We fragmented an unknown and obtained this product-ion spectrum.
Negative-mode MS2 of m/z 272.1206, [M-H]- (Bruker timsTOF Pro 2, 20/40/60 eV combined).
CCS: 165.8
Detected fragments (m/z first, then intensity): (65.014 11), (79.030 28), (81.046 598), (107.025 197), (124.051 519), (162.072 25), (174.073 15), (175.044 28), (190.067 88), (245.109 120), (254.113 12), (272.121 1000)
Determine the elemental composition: C15H16FN3O
Structure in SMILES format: CC1(c2ccc(F)cc2)CC1NC(=O)Cc1ccn[nH]1
